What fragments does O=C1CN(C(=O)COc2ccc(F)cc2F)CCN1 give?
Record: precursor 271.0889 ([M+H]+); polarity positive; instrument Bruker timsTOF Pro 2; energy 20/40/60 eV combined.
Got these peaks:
mz = { 271.0894, 243.0943, 214.0680, 194.0625, 143.0310, 142.0741, 141.0657, 115.0358, 113.0712, 113.0199, 100.0630, 99.0557, 95.0295, 85.0762, 85.0524, 71.0607 };
intensity = { 35, 29, 100, 7, 17, 42, 4, 4, 9, 6, 27, 90, 5, 9, 33, 18 };
assignment = ["C12H13F2N2O3+", "C11H13F2N2O2+", "C10H10F2NO2+", "", "C7H5F2O+", "C6H10N2O2+", "C6H9N2O2+", "C6H5F2+", "C5H9N2O+", "C6H3F2+", "C4H8N2O+", "C4H7N2O+", "C6H4F+", "C4H9N2+", "C4H7NO+", "C3H7N2+"]
